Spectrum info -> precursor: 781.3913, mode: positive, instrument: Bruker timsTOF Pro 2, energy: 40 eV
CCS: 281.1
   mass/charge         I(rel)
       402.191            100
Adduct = [2M+Na]+
Neutral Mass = 379.2008
Formula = C21H25N5O2
Rdbe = 12
